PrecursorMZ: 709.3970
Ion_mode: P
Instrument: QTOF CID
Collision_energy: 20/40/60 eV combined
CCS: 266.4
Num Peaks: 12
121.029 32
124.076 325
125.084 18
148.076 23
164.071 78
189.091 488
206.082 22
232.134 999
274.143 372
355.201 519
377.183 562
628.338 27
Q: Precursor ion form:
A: [2M+H]+
Q: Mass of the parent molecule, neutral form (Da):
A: 354.1943
Q: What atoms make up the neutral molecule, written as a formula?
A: C21H26N2O3
Q: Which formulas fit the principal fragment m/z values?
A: 355.201 C21H27N2O3+; 274.143 C16H20NO3+; 232.134 C14H18NO2+; 189.091 C12H13O2+; 164.071 C9H10NO2+; 124.076 C7H10NO+; 121.029 C7H5O2+
Q: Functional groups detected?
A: amide; benzene ring; morpholine
Q: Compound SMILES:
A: Cn1cccc1C1COCCN1C(=O)c1cccc(OC2CCCC2)c1
